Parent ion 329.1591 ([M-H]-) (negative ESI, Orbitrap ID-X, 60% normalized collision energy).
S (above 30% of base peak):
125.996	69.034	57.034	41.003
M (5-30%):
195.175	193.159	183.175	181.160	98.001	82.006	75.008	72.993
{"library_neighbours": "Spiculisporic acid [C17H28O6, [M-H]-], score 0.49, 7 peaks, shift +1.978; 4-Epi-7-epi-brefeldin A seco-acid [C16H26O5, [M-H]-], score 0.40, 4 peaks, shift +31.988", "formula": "C16H26O7", "fragments": "125.996 C5H2O4-; 72.993 C2HO3-; 69.034 C4H5O-; 57.034 C3H5O-; 41.003 C2HO-", "class": "Tricarboxylic acids and derivatives", "smiles": "C(CCCCC)CCCCC1C(=O)OC(C(=O)O)C1(O)C(=O)O"}
